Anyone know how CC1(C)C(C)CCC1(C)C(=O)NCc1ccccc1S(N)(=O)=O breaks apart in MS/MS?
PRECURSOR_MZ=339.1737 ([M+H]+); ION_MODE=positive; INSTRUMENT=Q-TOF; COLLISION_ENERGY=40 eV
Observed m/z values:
67.0546|2% (C5H7+); 69.0702|100% (C5H9+); 83.0858|54% (C6H11+); 109.0112|6% (C6H5S+); 125.1334|55% (C9H17+); 134.0064|7%; 152.0175|4% (C7H6NOS+); 153.0010|3% (C7H5O2S+); 170.0277|26% (C7H8NO2S+); 187.0526|2% (C7H11N2O2S+).
